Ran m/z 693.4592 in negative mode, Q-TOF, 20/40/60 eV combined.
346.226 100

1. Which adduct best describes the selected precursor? [2M-H]-
2. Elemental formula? C18H29N5O2
